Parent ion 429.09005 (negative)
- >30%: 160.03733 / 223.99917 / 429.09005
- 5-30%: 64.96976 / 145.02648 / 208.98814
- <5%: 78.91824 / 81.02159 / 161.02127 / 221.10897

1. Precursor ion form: [M-H]-
2. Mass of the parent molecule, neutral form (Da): 430.0974
3. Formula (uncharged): C19H18F4N2O3S
4. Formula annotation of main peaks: 145.02648 C7H4F3-, 81.02159 C4H3NO-, 64.96976 HO2S-
5. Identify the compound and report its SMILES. O=C1CC(CNS(=O)(=O)c2cccc(C(F)(F)F)c2)CN1Cc1ccc(F)cc1
6. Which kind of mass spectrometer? Orbitrap ID-X
7. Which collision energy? stepped or merged NCE 20/60
